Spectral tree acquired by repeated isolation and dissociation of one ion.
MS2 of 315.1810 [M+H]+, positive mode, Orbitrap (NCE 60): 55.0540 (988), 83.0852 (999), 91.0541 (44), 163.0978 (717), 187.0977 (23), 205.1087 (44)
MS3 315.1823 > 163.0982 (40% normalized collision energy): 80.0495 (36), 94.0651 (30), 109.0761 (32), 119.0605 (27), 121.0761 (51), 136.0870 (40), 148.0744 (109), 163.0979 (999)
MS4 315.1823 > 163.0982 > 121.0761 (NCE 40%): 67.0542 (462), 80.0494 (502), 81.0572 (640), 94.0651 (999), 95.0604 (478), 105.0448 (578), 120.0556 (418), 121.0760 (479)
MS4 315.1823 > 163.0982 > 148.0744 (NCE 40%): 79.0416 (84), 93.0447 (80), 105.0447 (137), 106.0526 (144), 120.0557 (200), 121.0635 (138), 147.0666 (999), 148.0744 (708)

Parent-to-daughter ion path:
C17H23N4O2+ -(C9H12O2)-> C8H11N4+ -(CH2N2)-> C7H9N2+
C17H23N4O2+ -(C9H12O2)-> C8H11N4+ -(CH3)-> C7H8N4+
Candidate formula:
C17H22N4O2
Give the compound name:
N-[4,6-DIMETHYL-3-(5-METHYL-1,2,4-OXADIAZOL-3-YL)PYRIDIN-2-YL]CYCLOHEXANECARBOXAMIDE
Q: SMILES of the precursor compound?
Cc1cc(C)c(-c2noc(C)n2)c(NC(=O)C2CCCCC2)n1
